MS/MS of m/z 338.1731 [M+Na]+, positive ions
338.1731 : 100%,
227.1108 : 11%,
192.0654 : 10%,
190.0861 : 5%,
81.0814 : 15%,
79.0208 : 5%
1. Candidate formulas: C19H25NO3 (+1.4 ppm), C17H27F2NS (+2.1 ppm), C9H26FN7O2S (-4.4 ppm); 11 CHNOPSFCl formulas within 5 ppm
2. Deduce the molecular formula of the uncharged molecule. C19H25NO3
3. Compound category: Organoheterocyclic compounds > Benzodioxoles
4. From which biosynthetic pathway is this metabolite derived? Alkaloids > Lysine alkaloids > Piperidine alkaloids
5. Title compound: (E)-Piperolein A
6. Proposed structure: O=C(CCCCC=Cc1ccc2c(c1)OCO2)N1CCCCC1
7. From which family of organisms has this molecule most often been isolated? Piperaceae
8. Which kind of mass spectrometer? Orbitrap ID-X
9. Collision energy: NCE 30%
